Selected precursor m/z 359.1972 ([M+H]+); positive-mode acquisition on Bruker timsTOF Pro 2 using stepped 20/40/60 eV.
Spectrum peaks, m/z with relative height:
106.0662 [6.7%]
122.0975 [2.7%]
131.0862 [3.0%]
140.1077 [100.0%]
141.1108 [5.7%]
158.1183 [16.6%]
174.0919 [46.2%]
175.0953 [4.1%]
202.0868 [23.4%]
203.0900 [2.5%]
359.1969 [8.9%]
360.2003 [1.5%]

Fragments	202.0868 C12H12NO2+, 174.0919 C11H12NO+, 140.1077 C8H14NO+
Formula	C20H26N2O4
Rdbe	9
Groups	carboxylic acid; amide; lactam; benzene ring; piperidine
Smiles	O=C(O)CCC1CCCCN1C(=O)Cc1ccc(N2CCCC2=O)cc1
Name	3-(1-{2-[4-(2-oxopyrrolidin-1-yl)phenyl]acetyl}piperidin-2-yl)propanoic acid
